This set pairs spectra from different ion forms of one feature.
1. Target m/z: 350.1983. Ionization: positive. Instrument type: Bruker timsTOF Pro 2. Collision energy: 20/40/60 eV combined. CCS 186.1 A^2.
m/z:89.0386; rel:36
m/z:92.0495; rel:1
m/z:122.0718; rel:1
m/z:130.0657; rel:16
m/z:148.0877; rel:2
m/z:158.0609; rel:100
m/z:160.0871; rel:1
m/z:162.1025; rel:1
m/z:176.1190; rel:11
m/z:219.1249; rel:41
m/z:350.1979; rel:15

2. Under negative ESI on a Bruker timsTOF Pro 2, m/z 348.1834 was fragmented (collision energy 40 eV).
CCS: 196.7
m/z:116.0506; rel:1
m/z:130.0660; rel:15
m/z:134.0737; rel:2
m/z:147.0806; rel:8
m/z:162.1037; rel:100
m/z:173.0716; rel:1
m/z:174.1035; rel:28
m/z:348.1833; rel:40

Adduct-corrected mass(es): 349.1910 from 350.1983 as [M+H]+, 349.1907 from 348.1834 as [M-H]-.
Proposed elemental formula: C20H23N5O
Top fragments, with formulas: from the [M-H]- precursor, 174.1035 C10H12N3-, 162.1037 C9H12N3-, 130.0660 C9H8N-
What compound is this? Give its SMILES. Cn1c(C(=O)N2CCC(c3n[nH]c(C4CC4)n3)CC2)cc2ccccc21
